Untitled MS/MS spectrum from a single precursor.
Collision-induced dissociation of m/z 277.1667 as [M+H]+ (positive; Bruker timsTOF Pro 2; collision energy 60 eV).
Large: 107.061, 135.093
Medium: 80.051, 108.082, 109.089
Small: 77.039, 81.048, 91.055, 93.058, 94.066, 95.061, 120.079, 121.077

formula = C14H20N4O2
name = 3-methyl-4-(2-{4H,5H,6H,7H-pyrazolo[1,5-a]pyridin-3-yl}acetyl)piperazin-2-one
smiles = CC1C(=O)NCCN1C(=O)Cc1cnn2c1CCCC2
